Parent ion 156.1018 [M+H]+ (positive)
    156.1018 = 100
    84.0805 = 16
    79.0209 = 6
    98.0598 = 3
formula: C8H13NO2
fragments: 84.0805 C5H10N+
class: Oxazinanes / Morpholines
np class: Alkaloids / Ornithine alkaloids
smiles: CN1C2CC(O)CC1C1OC12
name: Scopine
instrument: Orbitrap ID-X
collision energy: NCE 20
